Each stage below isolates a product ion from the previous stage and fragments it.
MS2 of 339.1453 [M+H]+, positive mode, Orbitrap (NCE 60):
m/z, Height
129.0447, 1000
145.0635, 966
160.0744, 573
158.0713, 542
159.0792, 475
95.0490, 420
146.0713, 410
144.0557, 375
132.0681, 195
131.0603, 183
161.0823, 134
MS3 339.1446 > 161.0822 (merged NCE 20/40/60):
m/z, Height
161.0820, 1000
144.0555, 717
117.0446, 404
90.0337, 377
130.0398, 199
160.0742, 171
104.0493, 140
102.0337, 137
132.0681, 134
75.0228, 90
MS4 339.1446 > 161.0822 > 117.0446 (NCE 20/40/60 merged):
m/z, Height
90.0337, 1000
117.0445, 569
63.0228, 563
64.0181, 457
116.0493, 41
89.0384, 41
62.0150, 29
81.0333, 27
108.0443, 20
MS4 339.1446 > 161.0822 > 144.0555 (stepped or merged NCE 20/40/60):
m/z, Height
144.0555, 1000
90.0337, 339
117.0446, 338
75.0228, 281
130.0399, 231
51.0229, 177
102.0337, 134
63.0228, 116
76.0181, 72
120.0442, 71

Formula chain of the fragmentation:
C18H19N4O3+ -(C10H10O3)-> C8H9N4+ -(CH4N2)-> C7H5N2+
C18H19N4O3+ -(C10H10O3)-> C8H9N4+ -(H3N)-> C8H6N3+
What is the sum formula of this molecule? C18H18N4O3. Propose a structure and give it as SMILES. c1ccc(OCC(=O)NN=C2N=C(N)c3ccccc32)c(OCC)c1.
